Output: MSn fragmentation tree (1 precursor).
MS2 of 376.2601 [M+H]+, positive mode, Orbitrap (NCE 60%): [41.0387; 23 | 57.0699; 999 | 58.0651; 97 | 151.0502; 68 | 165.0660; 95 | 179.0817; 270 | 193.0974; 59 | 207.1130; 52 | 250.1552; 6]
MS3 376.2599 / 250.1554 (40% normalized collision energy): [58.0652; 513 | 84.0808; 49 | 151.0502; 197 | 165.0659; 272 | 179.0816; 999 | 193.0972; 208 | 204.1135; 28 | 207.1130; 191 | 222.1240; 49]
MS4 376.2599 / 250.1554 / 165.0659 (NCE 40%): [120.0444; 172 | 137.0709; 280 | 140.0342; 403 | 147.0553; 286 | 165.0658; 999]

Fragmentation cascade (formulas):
C21H34N3O3+, minus C8H14O gives C13H20N3O2+, minus C5H11N gives C8H9N2O2+
Formula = C21H33N3O3
Smiles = n1cc(C(=O)OCC)ccc1N1CCCN(C(=O)C(C)C(CC)CC)CC1
